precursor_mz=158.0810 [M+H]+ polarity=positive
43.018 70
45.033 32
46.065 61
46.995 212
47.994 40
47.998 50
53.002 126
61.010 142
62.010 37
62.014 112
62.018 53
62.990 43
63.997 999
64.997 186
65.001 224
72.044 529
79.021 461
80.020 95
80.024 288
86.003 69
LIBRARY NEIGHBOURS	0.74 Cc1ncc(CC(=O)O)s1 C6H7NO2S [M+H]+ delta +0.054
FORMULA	C7H11NO3
PRECURSOR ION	C7H12NO3+
FRAGMENTS	72.044 C3H6NO+; 53.002 C3HO+; 46.065 C2H8N+; 45.033 C2H5O+; 43.018 C2H3O+
RDBE	3
SMILES	CN(C)C(=O)C1(C(=O)O)CC1
INSTRUMENT	Orbitrap ID-X
COLLISION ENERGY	60% (normalized)
